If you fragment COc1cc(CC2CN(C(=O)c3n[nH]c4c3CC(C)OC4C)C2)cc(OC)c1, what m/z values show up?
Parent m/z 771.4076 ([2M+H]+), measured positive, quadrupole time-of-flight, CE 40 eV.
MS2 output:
(386.2087,100) C21H28N3O4+
(368.1965,25) C21H26N3O3+
(179.0820,12) C9H11N2O2+
(191.1074,9) C12H15O2+
(208.1330,5) C12H18NO2+
(181.0970,3) C9H13N2O2+
